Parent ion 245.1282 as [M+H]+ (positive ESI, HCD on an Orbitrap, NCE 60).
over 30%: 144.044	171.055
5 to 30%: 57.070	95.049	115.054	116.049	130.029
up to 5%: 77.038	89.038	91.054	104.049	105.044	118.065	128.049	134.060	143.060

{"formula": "C14H16N2O2", "smiles": "CC(C)(C)n1ncc(C(=O)O)c1-c1ccccc1", "name": "1-tert-butyl-5-phenyl-1H-pyrazole-4-carboxylic acid"}
